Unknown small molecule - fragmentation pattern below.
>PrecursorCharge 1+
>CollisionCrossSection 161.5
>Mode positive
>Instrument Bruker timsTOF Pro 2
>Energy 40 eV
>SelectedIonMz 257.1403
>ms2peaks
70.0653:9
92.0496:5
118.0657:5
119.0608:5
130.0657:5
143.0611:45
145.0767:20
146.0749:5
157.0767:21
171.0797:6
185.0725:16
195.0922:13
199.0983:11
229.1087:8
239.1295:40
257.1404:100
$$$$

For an [M+H]+ ion, the uncharged species has mass 257.1403 - 1.0073 = 256.1330 Da.
My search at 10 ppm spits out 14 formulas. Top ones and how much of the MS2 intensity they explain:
C14H16N4O +2.4 ppm, 97%
C7H13FN10 +8.4 ppm, 65%
C11H22F2O2S +8.5 ppm, 30%
A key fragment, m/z 239.1295, matches C14H15N4+ derived from C14H16N4O and has no counterpart in C7H13FN10.
Preferred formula C14H16N4O -- +2.4 ppm, RDBE 9, strongest fragment support.
Main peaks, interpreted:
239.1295 C14H15N4+, loss of water (H2O)
229.1087 C12H13N4O+, loss of ethylene (C2H4)
199.0983 C11H11N4+, loss of C3H6O
119.0608 C7H7N2+, loss of C7H10N2O
92.0496 C6H6N+, loss of C8H11N3O
70.0653 C4H8N+, loss of C10H9N3O; pyrrolinium (proline/pyrrolidine immonium)
Substructures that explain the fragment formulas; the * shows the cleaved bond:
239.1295 *C1CCN(c2cc(Nc3ccccc3)ncn2)C1
229.1087 *C(O)CN(*)c1cc(Nc2ccccc2)ncn1
92.0496 *Nc1ccccc1
70.0653 *C1CCN(*)C1
The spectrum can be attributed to (3R)-1-[6-(phenylamino)pyrimidin-4-yl]pyrrolidin-3-ol, C14H16N4O, OC1CCN(c2cc(Nc3ccccc3)ncn2)C1.
